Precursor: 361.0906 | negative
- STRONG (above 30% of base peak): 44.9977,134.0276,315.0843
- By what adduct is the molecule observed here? [M+HCOO]-
- Which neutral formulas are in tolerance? C9H17FN2O9 (+1.9 ppm), C13H20N2O3S2 (+2.7 ppm), C15H19Cl2FN2 (+4.6 ppm); 33 CHNOPSFCl formulas within 5 ppm
- Molecular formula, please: C13H20N2O3S2
- Top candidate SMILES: Cc1ccc(CC(C)NC(=O)N2CCS(=O)(=O)CC2)s1
- Which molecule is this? N-[1-(5-methylthiophen-2-yl)propan-2-yl]-1,1-dioxo-1lambda6-thiomorpholine-4-carboxamide
- Instrument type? Orbitrap ID-X
- Collision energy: NCE 15
